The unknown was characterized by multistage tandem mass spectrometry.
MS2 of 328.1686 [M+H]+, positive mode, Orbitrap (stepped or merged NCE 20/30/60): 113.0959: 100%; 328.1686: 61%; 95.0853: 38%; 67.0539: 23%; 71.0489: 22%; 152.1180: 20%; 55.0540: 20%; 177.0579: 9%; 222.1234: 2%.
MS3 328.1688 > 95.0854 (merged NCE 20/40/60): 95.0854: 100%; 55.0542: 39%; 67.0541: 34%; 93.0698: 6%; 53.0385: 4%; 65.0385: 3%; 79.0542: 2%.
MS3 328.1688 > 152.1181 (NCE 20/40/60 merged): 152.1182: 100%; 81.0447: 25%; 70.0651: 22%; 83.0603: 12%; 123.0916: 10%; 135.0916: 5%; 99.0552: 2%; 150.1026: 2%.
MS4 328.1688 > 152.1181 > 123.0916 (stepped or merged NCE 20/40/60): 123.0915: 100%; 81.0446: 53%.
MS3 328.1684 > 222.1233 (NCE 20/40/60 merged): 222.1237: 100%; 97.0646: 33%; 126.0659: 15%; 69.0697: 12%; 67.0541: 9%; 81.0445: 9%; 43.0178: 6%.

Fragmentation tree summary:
C15H26N3O3S+ -(C8H15N3O3S)-> C7H11+
C15H26N3O3S+ -(C7H12O3S)-> C8H14N3+ -(CH3N)-> C7H11N2+
{"formula": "C15H25N3O3S", "smiles": "O=S(=O)(CCC1CCCOC1)N1CCCC(c2ccn[nH]2)C1", "name": "1-[2-(oxan-3-yl)ethanesulfonyl]-3-(1H-pyrazol-5-yl)piperidine"}
